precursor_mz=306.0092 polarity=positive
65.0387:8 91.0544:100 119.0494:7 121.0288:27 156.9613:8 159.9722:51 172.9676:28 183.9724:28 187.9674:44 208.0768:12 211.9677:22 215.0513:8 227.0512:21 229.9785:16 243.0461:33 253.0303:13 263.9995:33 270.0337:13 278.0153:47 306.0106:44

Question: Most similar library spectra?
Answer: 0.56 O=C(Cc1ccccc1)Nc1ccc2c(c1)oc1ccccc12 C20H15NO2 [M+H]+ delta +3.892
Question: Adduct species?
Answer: [M+H]+
Question: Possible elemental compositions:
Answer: C7H9F2NO8S (+0.8 ppm), C14F5N3 (+2.2 ppm), C6H11Cl2FN5O2P (+2.6 ppm), C15H9Cl2NO2 (+2.9 ppm), C8H5F2N5O4S (-3.6 ppm); 30 CHNOPSFCl formulas within 5 ppm
Question: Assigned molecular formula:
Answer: C15H9Cl2NO2
Question: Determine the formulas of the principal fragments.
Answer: 278.0153 C14H10Cl2NO+; 243.0461 C14H10ClNO+; 159.9722 C6H4Cl2N+
Question: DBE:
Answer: 11
Question: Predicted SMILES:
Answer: O=c1cc(Nc2cc(Cl)cc(Cl)c2)c2ccccc2o1
Question: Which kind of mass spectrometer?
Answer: Orbitrap ID-X
Question: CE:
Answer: NCE 60
